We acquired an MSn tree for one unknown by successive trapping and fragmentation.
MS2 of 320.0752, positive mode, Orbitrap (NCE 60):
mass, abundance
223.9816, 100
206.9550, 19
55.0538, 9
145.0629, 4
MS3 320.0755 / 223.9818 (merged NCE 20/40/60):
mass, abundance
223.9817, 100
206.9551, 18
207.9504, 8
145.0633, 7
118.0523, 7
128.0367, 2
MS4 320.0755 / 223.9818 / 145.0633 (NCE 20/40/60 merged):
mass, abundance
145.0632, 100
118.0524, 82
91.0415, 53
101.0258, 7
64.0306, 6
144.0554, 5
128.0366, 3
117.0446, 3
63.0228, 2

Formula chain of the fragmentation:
C15H19BrN3+, minus C7H12 gives C8H7BrN3+, minus Br gives C8H7N3+
Adduct: [M+H]+
Formula: C15H18BrN3
Smiles: Brc1ccc2ncnc(NC3CCCCCC3)c2c1
